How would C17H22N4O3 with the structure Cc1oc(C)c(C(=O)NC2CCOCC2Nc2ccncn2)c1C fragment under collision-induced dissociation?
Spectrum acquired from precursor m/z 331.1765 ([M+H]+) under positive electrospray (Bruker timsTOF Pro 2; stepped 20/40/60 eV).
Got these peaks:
67.0545 6 C5H7+
83.0497 4 C5H7O+
95.0500 9 C6H7O+
96.0563 12 C4H6N3+
108.0565 11 C5H6N3+
109.0654 7 C7H9O+
122.0722 4 C6H8N3+
137.0607 100 C8H9O2+
148.0874 3 C8H10N3+
150.0672 5 C7H8N3O+
178.0982 19 C9H12N3O+
331.1774 95 C17H23N4O3+
Ion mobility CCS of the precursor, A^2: 184.8
